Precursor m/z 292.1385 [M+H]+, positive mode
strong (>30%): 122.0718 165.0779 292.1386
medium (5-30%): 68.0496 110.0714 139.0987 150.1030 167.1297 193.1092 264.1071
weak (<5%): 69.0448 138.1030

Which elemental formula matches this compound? C11H16F3N5O. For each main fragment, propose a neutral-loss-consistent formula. 193.1092 C9H13N4O+; 165.0779 C7H9N4O+; 122.0718 C6H8N3+. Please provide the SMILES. Cn1c(CNC(=O)NCC(F)(F)F)nnc1C1CCC1. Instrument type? Bruker timsTOF Pro 2. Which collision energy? 20/40/60 eV combined. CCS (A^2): 163.3.
